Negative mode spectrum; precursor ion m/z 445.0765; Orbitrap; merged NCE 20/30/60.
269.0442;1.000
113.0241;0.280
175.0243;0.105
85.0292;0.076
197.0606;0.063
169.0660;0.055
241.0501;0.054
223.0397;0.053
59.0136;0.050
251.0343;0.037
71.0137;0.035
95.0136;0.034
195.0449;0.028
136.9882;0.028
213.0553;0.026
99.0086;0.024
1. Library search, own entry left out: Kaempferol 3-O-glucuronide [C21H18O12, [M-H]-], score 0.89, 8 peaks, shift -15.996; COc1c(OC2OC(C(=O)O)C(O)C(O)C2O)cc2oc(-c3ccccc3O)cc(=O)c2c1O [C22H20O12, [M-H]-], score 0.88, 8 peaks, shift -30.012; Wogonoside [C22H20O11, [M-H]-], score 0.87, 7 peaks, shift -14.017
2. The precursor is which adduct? [M-H]-
3. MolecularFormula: C21H18O11
4. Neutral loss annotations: C6H8O6 (an anhydro-hexuronic acid) to 269.0442
5. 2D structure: O=C(O)C1OC(Oc2cc3oc(-c4ccccc4)cc(=O)c3c(O)c2O)C(O)C(O)C1O
6. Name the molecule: Baicalin
7. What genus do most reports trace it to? Scutellaria
